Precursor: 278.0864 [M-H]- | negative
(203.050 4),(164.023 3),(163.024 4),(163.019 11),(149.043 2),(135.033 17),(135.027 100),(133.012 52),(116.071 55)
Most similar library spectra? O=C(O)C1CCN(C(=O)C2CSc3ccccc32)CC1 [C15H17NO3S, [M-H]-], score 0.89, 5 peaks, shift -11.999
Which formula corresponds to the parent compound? C14H17NO3S
Assigned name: 2-[1-(2,3-dihydro-1-benzothiophen-3-yl)-N-propylformamido]acetic acid
Assigned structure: CCCN(CC(=O)O)C(=O)C1CSc2ccccc21
Which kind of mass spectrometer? Bruker timsTOF Pro 2
Energy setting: 60 eV
CCS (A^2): 167.0
